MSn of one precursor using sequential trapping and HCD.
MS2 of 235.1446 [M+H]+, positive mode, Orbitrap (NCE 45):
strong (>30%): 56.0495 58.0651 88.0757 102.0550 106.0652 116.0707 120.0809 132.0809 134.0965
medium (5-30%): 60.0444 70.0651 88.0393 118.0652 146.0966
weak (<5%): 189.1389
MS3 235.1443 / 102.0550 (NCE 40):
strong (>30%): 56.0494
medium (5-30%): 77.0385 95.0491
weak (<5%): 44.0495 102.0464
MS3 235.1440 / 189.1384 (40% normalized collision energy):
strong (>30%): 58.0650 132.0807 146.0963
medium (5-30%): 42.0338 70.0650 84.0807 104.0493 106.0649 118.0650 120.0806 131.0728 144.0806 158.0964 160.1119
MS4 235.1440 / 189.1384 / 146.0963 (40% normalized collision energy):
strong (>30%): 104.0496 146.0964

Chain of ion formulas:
C13H19N2O2+, minus C9H11N gives C4H8NO2+
C13H19N2O2+, minus CH2O2 gives C12H17N2+, minus C2H5N gives C10H12N+
FORMULA: C13H18N2O2
SMILES: O=C(O)CN1CCCN(c2ccccc2)CC1
